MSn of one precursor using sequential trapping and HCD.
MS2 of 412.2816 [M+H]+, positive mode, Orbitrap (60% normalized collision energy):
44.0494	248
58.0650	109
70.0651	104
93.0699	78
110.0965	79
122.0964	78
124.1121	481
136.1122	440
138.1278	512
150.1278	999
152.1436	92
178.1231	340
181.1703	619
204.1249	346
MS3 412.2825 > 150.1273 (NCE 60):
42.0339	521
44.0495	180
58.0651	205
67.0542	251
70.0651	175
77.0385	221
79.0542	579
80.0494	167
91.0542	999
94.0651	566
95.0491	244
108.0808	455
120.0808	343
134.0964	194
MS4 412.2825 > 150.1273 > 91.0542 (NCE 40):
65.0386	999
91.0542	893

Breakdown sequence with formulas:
C22H34N7O+ -(C12H18N6O)-> C10H16N+ -(C3H9N)-> C7H7+
{"formula": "C22H33N7O", "smiles": "Cc1cc(C)nc(-n2nc(C)cc2NC(=O)CN2CCCC3(CCN(C)CC3)C2)n1"}
